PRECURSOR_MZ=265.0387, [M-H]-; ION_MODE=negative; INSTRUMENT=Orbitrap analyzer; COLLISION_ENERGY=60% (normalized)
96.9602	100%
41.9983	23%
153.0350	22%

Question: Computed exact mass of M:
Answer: 266.0458
Question: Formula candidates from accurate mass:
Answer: C12H11ClN2O3 (+0.6 ppm), C8H9F3N4OS (+4.0 ppm), C8H12F2N4S2 (-4.4 ppm); 21 CHNOPSFCl formulas within 5 ppm
Question: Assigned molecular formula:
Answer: C12H11ClN2O3
Question: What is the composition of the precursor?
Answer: C12H10ClN2O3-
